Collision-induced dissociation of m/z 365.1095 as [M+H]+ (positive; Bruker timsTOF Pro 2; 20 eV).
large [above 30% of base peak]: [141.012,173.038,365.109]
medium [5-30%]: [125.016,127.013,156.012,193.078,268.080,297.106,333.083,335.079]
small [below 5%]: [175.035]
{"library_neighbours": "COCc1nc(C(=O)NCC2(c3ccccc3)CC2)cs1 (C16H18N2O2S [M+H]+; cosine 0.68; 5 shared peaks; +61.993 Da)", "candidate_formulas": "C18H18ClF5 (+1.4 ppm), C18H21ClN2O2S (+2.7 ppm), C19H19F2O3P (-4.8 ppm), C10H18Cl2N10O (-5.5 ppm), C9H20ClF2N6O3P (+8.6 ppm); 131 CHNOPSFCl formulas within 10 ppm", "formula": "C18H21ClN2O2S", "fragments": "333.083 C17H18ClN2OS+, 297.106 C17H17N2OS+, 268.080 C16H14NOS+, 141.012 C5H5N2OS+, 125.016 C7H6Cl+", "groups": "amide, methoxy, benzene ring, thiazole, aryl chloride", "smiles": "COCc1nc(C(=O)NCC2(c3ccc(Cl)cc3)CCCC2)cs1"}
